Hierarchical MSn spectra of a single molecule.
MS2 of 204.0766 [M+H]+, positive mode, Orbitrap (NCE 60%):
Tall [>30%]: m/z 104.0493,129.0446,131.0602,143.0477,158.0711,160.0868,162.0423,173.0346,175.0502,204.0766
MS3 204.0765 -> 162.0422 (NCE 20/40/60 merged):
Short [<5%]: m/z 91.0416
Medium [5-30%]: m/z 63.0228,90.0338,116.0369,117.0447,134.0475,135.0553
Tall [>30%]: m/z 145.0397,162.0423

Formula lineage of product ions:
C10H10N3O2+ -(C2H4N)-> C8H6N2O2+
Which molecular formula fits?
C10H9N3O2
Structure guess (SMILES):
CNc1ncnc2cc(C(=O)O)ccc12
